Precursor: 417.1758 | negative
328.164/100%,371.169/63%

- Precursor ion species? [M+HCOO]-
- Formula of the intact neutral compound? C17H23F3N4O2
- Annotated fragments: 371.169 C17H22F3N4O2-, 328.164 C16H21F3N3O-
- Substructure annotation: amide, aniline nitrogen, urea, benzene ring, pyrrolidine, trifluoromethyl
- Putative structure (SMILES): CCCC(NC(N)=O)C(=O)NC1CCN(c2ccccc2C(F)(F)F)C1
- Instrument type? Bruker timsTOF Pro 2
- CE: 20 eV
- Collision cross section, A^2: 192.8
